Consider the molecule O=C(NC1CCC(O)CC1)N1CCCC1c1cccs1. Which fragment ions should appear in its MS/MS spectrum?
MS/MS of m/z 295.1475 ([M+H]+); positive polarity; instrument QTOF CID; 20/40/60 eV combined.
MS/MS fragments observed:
Small peaks, up to 5%	81.070, 103.055, 154.069, 211.145
Mid-size peaks, 5 to 30%	97.011, 137.042, 295.148
Big peaks, over 30%	70.065
Collision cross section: 168.5
